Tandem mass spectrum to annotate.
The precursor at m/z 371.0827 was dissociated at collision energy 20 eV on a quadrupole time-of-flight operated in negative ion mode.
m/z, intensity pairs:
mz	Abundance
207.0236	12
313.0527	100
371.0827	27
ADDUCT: [M-H]-
FORMULA: C17H16N4O4S
GROUPS: amide, aniline nitrogen, sulfonamide, benzene ring, pyrazole
SMILES: NC(=O)COc1ccc(NS(=O)(=O)c2cnn(-c3ccccc3)c2)cc1
